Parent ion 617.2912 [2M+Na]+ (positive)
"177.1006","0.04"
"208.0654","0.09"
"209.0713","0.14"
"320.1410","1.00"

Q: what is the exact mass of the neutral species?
297.1511
Which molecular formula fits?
C14H23N3O2S
Which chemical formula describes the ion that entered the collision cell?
C28H46N6NaO4S2+
Structure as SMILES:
O=C(NC1CC1)C(C)Sc1nc(C)c(C)n1CCOC
Which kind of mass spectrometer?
Bruker timsTOF Pro 2
CE:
40 eV
Collision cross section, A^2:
239.1
